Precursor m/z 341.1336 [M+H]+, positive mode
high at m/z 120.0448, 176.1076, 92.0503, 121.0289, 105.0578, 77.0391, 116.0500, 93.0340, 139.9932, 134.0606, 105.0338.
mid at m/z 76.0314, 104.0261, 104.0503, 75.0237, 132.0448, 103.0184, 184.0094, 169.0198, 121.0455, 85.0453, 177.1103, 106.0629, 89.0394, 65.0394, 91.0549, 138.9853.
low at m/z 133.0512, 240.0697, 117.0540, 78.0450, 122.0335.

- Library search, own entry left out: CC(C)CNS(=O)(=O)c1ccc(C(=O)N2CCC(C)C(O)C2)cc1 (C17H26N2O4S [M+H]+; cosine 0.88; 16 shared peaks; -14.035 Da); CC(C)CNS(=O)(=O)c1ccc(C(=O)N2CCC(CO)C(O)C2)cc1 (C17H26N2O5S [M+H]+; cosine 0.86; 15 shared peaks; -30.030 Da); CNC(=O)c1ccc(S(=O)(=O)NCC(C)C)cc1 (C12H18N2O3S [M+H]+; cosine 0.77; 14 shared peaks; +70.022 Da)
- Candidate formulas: C10H21ClN6O5 (+0.4 ppm), C16H21FN2O3S (+1.9 ppm), C11H17ClN10O (-3.6 ppm), C12H21FN2O8 (-5.5 ppm); 70 CHNOPSFCl formulas within 10 ppm
- Which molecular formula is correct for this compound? C16H21FN2O3S
- Propose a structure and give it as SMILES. CC(C)CNS(=O)(=O)c1ccc(C(=O)N2CCC=C(F)C2)cc1
- MS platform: Bruker timsTOF Pro 2
- Collision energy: 60 eV
- Collision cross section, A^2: 187.8
